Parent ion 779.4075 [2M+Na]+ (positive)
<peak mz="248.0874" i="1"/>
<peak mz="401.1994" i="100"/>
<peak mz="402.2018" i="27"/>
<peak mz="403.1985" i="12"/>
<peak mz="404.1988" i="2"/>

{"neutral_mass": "378.2089", "formula": "C19H30N4O2S", "precursor_ion": "C38H60N8NaO4S2+", "instrument": "Bruker timsTOF Pro 2", "collision_energy": "40 eV", "ccs": "272.8"}
